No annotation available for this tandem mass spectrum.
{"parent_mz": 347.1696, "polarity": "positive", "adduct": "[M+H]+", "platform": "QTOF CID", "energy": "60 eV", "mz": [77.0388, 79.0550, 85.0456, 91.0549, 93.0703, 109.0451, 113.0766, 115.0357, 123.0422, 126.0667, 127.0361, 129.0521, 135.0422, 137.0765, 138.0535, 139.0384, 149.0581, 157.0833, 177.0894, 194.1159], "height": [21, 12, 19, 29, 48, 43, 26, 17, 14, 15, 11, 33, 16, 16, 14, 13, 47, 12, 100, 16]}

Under [M+H]+, neutral M equals 347.1696 - 1.0073 = 346.1623 Da.
Filtering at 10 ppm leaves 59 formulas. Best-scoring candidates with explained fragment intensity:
C10H19FN10O3 -0.7 ppm, 100%
C15H21F3N4O2 +1.9 ppm, 100%
C15H24F2N4OS -4.5 ppm, 100%
C18H20F2N4O +5.2 ppm, 98%
Although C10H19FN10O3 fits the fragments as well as C15H21F3N4O2 does, the formula is C15H21F3N4O2 (+1.9 ppm, RDBE 6).
MS2 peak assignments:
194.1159 C9H15F3N+, loss of C6H7N3O2
177.0894 C9H12F3+, loss of C6H10N4O2
149.0581 C7H8F3+, loss of C8H14N4O2
137.0765 C9H10F+, loss of C6H12F2N4O2
135.0422 C6H6F3+, loss of C9H16N4O2
115.0357 C6H5F2+, loss of C9H17FN4O2
93.0703 C7H9+, loss of C8H13F3N4O2
85.0456 C5H6F+, loss of C10H16F2N4O2
77.0388 C6H5+, loss of C9H17F3N4O2
We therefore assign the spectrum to COc1nn(C)cc1NC(=O)N1C2CCC1CC(CC(F)(F)F)C2, a compound of formula C15H21F3N4O2.
